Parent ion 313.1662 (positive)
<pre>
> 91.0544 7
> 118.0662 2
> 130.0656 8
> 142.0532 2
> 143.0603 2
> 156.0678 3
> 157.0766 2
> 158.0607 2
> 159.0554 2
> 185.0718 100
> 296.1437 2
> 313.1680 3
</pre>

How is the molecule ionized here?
[M+H]+
Which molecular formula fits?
C17H20N4O2
Which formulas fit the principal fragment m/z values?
185.0718 C11H9N2O+; 91.0544 C7H7+
What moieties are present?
amide; benzene ring; pyrazole
Best-matching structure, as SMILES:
Cc1ccccc1-n1cc(C(=O)NC2CCC(C(N)=O)C2)cn1
Which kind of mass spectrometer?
Bruker timsTOF Pro 2
Which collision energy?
stepped 20/40/60 eV
Collision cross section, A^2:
180.6
